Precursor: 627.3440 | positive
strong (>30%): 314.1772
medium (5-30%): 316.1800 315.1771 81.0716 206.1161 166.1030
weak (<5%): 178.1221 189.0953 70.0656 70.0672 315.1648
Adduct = [2M+H]+
Neutral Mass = 313.1678
Formula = C19H23NO3
Smiles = O=C(C1CC=CCC1)N1CCCC1c1cccc2c1OCCO2
Instrument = Bruker timsTOF Pro 2
Collision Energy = 40 eV
